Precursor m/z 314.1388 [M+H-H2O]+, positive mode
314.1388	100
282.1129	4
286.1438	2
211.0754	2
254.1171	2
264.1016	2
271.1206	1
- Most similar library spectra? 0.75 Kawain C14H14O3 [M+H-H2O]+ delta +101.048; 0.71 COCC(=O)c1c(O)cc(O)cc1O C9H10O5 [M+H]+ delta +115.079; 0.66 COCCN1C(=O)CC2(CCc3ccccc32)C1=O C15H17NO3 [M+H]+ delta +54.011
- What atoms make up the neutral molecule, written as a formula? C18H21NO5
- Key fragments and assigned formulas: 282.1129 C17H16NO3+
- How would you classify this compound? Tazettine-type amaryllidaceae alkaloids
- Which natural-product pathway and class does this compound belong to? Alkaloids / Tyrosine alkaloids
- Known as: Tazettine
- Molecular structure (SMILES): COC1C=CC23c4cc5c(cc4COC2(O)CN(C)C3C1)OCO5
- Instrument: Orbitrap ID-X
- CE: NCE 20%
